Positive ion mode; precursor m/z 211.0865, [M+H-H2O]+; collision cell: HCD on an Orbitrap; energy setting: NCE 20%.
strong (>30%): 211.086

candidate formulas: C13H12N2O2 (-0.4 ppm), C5H14ClFN6O (-1.7 ppm), C10H16ClF3 (+2.3 ppm), C8H13ClN6 (+3.4 ppm), C6H12N8S (-3.4 ppm); 7 CHNOPSFCl formulas within 5 ppm
formula: C13H12N2O2
rdbe: 9
